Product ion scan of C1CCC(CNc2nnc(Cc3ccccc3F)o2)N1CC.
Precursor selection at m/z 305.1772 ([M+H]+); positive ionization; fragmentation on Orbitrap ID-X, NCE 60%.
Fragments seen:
112.1120;1.00 [C7H14N+], 84.0806;0.67 [C5H10N+]
56.0493;0.11 [C3H6N+], 155.1180;0.08
55.0541;0.07 [C4H7+], 127.0866;0.06
58.0649;0.05 [C3H8N+], 110.0964;0.04 [C7H12N+]
82.0649;0.03 [C5H8N+], 42.0337;0.02 [C2H4N+]
